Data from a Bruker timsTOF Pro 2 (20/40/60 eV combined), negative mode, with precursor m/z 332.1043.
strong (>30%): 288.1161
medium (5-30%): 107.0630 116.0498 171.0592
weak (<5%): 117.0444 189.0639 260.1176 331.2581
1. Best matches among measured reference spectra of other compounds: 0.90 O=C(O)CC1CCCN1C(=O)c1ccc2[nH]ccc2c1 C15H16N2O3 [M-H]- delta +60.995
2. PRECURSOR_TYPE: [M-H]-
3. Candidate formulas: C19H15N3O3 (+0.7 ppm), C11H25ClNO6P (+2.3 ppm), C9H21F2N5O2S2 (+3.3 ppm), C9H13F6N7 (-6.3 ppm); 69 CHNOPSFCl formulas within 10 ppm
4. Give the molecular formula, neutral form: C19H15N3O3
5. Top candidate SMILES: Cc1cccn2c(=O)cc(COC(=O)c3cc4ccccc4[nH]3)nc12
